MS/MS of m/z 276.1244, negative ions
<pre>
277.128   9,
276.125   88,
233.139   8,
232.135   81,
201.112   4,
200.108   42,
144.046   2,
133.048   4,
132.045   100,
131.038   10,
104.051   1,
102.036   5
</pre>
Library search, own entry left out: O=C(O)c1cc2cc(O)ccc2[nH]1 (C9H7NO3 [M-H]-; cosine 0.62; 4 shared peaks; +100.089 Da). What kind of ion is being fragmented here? [M-H]-. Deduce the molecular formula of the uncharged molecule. C15H19NO4. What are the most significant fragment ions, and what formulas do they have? 232.135 C14H18NO2-; 200.108 C13H14NO-; 132.045 C8H6NO-; 131.038 C8H5NO-; 102.036 C7H4N-. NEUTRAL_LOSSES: CO2 (carbon dioxide) to 232.135. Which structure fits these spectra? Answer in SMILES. O(C)Cc1ccccc1C(=O)N1CCCC(C(=O)O)C1. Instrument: Bruker timsTOF Pro 2. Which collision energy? 20/40/60 eV combined. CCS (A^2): 165.4.
